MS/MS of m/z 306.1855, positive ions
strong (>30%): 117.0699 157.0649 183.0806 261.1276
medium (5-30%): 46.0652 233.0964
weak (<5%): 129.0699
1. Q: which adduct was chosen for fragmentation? [M+H]+
2. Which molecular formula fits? C21H23NO
3. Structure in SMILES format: CN(C)C(CCOc1cccc2ccccc12)c1ccccc1
4. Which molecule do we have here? Dapoxetine
5. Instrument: Orbitrap ID-X
6. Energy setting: 30% (normalized)
